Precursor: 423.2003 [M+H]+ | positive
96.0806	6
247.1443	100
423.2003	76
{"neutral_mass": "422.1930", "candidate_formulas": "C21H25F3N4O2 (+0.1 ppm), C17H31ClN4O6 (-0.4 ppm), C14H31FN2O11 (+4.3 ppm); 67 CHNOPSFCl formulas within 5 ppm", "formula": "C21H25F3N4O2", "fragments": "247.1443 C14H19N2O2+, 96.0806 C6H10N+", "rdbe": "10", "smiles": "COc1ccccc1NC(=O)CN1CCCC(N(C)c2ncccc2C(F)(F)F)C1", "instrument": "Orbitrap ID-X", "collision_energy": "NCE 15"}
